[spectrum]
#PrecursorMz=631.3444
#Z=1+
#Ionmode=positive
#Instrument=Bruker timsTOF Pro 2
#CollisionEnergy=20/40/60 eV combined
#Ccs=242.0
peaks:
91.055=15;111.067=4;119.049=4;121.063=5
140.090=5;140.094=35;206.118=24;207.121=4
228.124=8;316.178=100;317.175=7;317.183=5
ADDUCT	[2M+H]+
NEUTRAL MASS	315.1695
FORMULA	C16H21N5O2
FRAGMENTS	316.178 C16H22N5O2+, 206.118 C12H16NO2+, 140.094 C5H10N5+
SMILES	CC(C)(C(=O)O)C(NCc1nnnn1C1CC1)c1ccccc1
